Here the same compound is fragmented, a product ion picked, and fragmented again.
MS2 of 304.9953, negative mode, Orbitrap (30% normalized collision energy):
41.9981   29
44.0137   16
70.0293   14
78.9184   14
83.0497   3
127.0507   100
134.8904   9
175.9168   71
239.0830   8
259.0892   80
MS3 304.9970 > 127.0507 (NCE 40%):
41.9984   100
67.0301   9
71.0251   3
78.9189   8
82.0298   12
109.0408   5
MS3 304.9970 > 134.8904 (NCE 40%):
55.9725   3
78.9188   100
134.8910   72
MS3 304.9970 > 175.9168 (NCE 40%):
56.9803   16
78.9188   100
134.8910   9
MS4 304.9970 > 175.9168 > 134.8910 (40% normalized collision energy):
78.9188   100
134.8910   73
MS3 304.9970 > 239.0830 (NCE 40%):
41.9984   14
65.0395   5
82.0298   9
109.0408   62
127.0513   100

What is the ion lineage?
C10H14BrN2O2S- -(C6H11NO2)-> C4H3BrNS- -(C2H3N)-> C2BrS-
adduct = [M-H]-
formula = C10H15BrN2O2S
smiles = Cc1nsc(Br)c1C(=O)NC(C)CC(C)O
